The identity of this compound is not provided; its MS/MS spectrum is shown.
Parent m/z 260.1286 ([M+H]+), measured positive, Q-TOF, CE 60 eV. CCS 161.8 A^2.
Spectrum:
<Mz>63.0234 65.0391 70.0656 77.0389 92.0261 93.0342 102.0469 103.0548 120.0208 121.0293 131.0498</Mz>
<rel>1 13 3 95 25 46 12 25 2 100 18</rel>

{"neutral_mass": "259.1208", "precursor_ion": "C15H18NO3+", "fragments": "131.0498 C9H7O+; 121.0293 C7H5O2+; 103.0548 C8H7+; 102.0469 C8H6+; 93.0342 C6H5O+; 92.0261 C6H4O+; 77.0389 C6H5+; 65.0391 C5H5+", "diagnostic_ions": "77.0389 = phenyl; 70.0656 = pyrrolinium (proline/pyrrolidine immonium)", "formula": "C15H17NO3", "rdbe": "8", "groups": "amide, alcohol, benzene ring, pyrrolidine, alkyne", "smiles": "C#CCOc1ccc(C(=O)N2CCCC2CO)cc1"}
